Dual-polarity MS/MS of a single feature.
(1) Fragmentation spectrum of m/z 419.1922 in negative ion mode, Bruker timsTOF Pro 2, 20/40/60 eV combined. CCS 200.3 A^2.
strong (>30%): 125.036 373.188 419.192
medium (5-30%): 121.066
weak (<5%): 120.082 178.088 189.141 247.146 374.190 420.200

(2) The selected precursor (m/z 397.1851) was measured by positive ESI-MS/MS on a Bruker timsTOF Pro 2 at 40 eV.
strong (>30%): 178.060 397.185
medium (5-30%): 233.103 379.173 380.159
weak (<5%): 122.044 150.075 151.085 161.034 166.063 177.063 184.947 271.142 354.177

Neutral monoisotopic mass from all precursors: 374.1940 from 419.1922 as [M+HCOO]-; 374.1959 from 397.1851 as [M+Na]+.
- What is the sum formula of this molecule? C19H26N4O4
- Assign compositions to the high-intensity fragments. from the [M+Na]+ precursor, 380.159 C19H23N3NaO4+; 379.173 C19H24N4NaO3+; 233.103 C11H13N4O2+; 178.060 C6H9N3NaO2+; 151.085 C6H12N2NaO+
- Compound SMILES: N1(C(=O)C2(NC(N)=O)CC2)CCN(C(=O)COc2cc(C)cc(C)c2)CC1
